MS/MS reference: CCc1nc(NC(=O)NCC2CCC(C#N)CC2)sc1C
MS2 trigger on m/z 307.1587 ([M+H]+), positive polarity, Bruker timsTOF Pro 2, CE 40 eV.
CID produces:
strong (>30%): 143.0643 [C6H11N2S+]
medium (5-30%): 101.0424 128.0411 [C5H8N2S+] 169.0437 [C7H9N2OS+]
weak (<5%): 116.0533
